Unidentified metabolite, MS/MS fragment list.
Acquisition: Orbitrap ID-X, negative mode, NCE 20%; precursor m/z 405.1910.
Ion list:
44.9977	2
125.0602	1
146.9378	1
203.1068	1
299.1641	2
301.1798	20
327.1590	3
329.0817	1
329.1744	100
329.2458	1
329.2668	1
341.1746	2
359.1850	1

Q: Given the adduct [M+HCOO]-, what is the neutral mass? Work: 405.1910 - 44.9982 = 360.1928 Da.
Within 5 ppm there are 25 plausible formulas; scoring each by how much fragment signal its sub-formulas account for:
C16H29ClN4O3 -0.1 ppm, 98%
C11H26F2N6O5 -1.3 ppm, 97%
C21H28O5 -2.4 ppm, 98%
C12H30FN4O5P -2.7 ppm, 97%
Result: C21H28O5 (-2.4 ppm, RDBE 8). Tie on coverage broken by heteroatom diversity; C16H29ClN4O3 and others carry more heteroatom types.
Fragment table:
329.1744 C20H25O4-, loss of C2H4O3
327.1590 C20H23O4-, loss of C2H6O3
301.1798 C19H25O3-, loss of C3H4O4
Here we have cortisone, C21H28O5, whose SMILES is CC12CCC(=O)C=C1CCC1C2C(=O)CC2(C)C1CCC2(O)C(=O)CO.
From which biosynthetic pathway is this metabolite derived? Terpenoids; Steroids; Pregnane steroids
State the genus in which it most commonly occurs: Homo
